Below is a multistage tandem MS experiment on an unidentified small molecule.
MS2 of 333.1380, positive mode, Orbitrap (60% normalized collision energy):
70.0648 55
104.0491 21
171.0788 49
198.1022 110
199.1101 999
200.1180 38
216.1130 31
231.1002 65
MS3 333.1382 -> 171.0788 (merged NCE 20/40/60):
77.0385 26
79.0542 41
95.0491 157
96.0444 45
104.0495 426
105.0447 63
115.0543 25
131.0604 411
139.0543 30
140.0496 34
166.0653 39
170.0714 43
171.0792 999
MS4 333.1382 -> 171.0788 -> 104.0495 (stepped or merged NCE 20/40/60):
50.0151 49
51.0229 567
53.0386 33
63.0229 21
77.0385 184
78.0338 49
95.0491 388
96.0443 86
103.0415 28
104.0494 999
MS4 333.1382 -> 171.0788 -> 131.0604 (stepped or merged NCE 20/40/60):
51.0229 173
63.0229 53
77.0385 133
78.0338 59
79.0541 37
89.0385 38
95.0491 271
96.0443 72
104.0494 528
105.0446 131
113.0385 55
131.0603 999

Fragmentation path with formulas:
C16H21N4O2S+ -(C6H12NO2S)-> C10H9N3+ -(C2H2N)-> C8H7N2+
{"adduct": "[M+H]+", "formula": "C16H20N4O2S", "smiles": "C1CCN(S(=O)(=O)c2cccc(-c3nnc4n3CCCC4)c2)C1"}
